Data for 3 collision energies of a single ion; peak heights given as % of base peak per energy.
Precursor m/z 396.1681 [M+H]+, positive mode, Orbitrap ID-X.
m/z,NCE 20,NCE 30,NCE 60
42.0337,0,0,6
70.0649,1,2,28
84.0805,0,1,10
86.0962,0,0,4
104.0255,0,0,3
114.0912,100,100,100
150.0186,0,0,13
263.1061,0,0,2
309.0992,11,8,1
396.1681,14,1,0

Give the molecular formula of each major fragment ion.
309.0992 C16H13N4O3+; 150.0186 C7H4NO3+; 114.0912 C6H12NO+; 84.0805 C5H10N+; 70.0649 C4H8N+
Neutral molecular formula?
C20H21N5O4
Structural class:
Organoheterocyclic compounds > Benzimidazoles
Substance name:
IRAK-1-4 Inhibitor I
Molecular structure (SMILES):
O=C(Nc1nc2ccccc2n1CCN1CCOCC1)c1cccc([N+](=O)[O-])c1
